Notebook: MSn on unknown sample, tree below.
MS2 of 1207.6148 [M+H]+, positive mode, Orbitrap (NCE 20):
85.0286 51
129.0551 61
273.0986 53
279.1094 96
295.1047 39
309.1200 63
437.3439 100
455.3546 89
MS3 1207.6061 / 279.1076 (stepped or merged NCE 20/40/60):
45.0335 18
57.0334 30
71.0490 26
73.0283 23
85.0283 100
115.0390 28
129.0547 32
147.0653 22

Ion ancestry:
C58H95O26+, minus C47H76O18 gives C11H19O8+
Question: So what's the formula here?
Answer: C58H94O26
Question: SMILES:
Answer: OC1C(CO)OC(OC2C(CO)OC(OC(=O)C34CCC(C)(C)CC3C3=CCC5C6(C)CCC(OC7OCC(O)C(OC8OCC(O)C(O)C8O)C7OC7OC(C)C(O)C(O)C7O)C(C)(CO)C6CCC5(C)C3(C)CC4)C(O)C2O)C(O)C1O
Question: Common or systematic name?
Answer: Fulvotomentoside A
